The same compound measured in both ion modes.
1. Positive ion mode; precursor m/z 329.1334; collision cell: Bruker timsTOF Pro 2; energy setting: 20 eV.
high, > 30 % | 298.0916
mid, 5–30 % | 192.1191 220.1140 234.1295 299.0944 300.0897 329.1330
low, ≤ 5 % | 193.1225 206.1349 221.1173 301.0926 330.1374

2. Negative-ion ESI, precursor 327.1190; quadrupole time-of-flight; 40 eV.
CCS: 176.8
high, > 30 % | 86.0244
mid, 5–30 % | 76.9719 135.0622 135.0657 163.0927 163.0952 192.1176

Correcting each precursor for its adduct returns 328.1261 from 329.1334 as [M+H]+; 328.1263 from 327.1190 as [M-H]-.
Molecular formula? C15H21FN2O3S
Fragment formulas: from the [M-H]- precursor, 192.1176 C12H15FN-; 163.0927 C11H12F-; 135.0622 C9H8F-; 76.9719 CHO2S-
Tentative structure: CNS(=O)(=O)CC(=O)N1CCC(Cc2ccccc2F)CC1
